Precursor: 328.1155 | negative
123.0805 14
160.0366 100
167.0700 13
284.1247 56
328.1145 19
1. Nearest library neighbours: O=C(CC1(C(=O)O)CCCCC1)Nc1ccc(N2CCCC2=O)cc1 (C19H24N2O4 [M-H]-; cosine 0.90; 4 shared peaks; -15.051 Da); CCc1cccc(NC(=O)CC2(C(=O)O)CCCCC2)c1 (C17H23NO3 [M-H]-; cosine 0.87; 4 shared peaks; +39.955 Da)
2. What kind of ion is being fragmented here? [M-H]-
3. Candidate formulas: C9H24ClN7S2 (+1.4 ppm), C13H19N3O7 (+1.4 ppm), C12H17F2N7S (-2.0 ppm), C11H21F2N3O4S (+2.1 ppm), C16H18F3NO3 (-3.3 ppm); 26 CHNOPSFCl formulas within 5 ppm
4. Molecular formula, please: C16H18F3NO3
5. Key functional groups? carboxylic acid; amide; benzene ring; trifluoromethyl
6. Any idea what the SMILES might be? O=C(O)CC1(CC(=O)Nc2ccc(C(F)(F)F)cc2)CCCC1
7. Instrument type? Orbitrap ID-X
8. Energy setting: NCE 30%
